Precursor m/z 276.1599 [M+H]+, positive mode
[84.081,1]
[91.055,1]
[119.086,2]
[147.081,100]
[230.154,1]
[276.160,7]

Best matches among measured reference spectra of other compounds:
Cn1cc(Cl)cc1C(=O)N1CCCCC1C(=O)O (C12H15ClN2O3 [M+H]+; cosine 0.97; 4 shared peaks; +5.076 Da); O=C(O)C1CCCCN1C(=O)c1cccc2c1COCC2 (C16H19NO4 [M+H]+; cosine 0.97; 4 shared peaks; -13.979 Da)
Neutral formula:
C16H21NO3
Note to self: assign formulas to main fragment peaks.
147.081 C10H11O+
2D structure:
CC(C)c1cccc(C(=O)NC(CC2CC2)C(=O)O)c1
Which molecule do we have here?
3-cyclopropyl-2-{[3-(propan-2-yl)phenyl]formamido}propanoic acid
Which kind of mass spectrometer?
Bruker timsTOF Pro 2
Which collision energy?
20 eV
Collision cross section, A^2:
246.1
